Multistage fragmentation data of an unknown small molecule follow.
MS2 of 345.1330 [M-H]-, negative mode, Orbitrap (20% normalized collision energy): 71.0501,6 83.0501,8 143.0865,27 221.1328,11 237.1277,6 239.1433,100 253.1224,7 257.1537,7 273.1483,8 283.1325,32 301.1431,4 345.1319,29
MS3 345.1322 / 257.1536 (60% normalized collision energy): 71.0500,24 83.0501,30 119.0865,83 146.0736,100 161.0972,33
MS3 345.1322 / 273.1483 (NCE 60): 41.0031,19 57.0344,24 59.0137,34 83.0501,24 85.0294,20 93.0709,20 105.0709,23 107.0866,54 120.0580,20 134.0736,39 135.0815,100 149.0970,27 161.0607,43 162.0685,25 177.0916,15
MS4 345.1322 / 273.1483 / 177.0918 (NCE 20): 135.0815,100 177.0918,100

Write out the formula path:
C19H21O6-, minus C2O4 gives C17H21O2-
C19H21O6-, minus C2O3 gives C17H21O3-, minus C6H8O gives C11H13O2-
FORMULA: C19H22O6
CLASS: Terpene lactones
SMILES: C=C1CC23CC1(O)CCC2C1=CC2OC(=O)C(C)(C2O)C1C3C(=O)O
NAME: Gibberellic Acid 3-Isolactone
